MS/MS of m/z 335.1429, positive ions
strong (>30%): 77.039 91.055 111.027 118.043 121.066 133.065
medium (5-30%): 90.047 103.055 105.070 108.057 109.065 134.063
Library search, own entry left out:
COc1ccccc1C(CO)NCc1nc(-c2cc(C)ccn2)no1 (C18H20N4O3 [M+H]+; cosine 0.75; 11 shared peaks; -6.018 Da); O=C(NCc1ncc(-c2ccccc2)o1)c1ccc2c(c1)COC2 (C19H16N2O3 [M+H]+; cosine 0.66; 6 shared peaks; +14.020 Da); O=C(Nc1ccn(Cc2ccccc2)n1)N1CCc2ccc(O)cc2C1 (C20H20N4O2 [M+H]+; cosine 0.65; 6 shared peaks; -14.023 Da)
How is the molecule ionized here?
[M+H]+
So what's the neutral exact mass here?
334.1351
Deduce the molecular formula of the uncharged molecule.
C17H22N2O3S
Single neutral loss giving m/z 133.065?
C8H14N2O2S
2D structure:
COc1ccc(C(CO)N(C)C(=O)NCc2ccc(C)s2)cc1
MS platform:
Bruker timsTOF Pro 2
CE:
60 eV
CCS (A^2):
183.3
